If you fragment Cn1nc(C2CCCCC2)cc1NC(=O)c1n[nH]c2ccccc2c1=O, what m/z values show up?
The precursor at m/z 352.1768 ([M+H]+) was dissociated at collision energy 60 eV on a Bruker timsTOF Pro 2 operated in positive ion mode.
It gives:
mz,intensity
206.129,10
173.035,8
145.040,100
124.051,21
117.045,33
98.072,22
90.034,40
89.039,13
